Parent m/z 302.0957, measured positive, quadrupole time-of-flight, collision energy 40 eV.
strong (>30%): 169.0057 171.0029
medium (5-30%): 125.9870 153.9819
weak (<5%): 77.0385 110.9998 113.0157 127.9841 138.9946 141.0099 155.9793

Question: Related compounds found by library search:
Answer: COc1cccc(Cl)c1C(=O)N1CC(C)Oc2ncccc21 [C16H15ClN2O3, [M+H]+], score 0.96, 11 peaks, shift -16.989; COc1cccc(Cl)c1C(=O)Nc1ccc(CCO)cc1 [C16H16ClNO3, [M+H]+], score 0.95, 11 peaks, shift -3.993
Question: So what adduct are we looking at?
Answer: [M+H]+
Question: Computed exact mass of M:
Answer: 301.0881
Question: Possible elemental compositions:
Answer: C14H17ClFNO3 (+1.1 ppm), C8H15N9S2 (-2.5 ppm), C20H12FNO (-6.2 ppm), C9H20ClN3O4S (+7.0 ppm); 44 CHNOPSFCl formulas within 10 ppm
Question: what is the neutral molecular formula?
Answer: C14H17ClFNO3
Question: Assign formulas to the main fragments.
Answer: 153.9819 C7H3ClO2+; 125.9870 C6H3ClO+; 110.9998 C6H4Cl+
Question: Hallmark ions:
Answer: 77.0385 = phenyl
Question: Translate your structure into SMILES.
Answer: COc1cccc(Cl)c1C(=O)N1CCCC(F)(CO)C1
